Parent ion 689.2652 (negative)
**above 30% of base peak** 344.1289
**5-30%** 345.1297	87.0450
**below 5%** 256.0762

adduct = [2M-H]-
formula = C14H23N3O5S
fragments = 344.1289 C14H22N3O5S-; 87.0450 C4H7O2-
groups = carboxylic acid; alcohol; sulfonamide; piperidine; imidazole
smiles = C1CN(S(=O)(=O)c2cn(CC)cn2)CCC1(O)C(C)(C)C(=O)O
instrument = Bruker timsTOF Pro 2
collision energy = 40 eV
ccs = 243.8
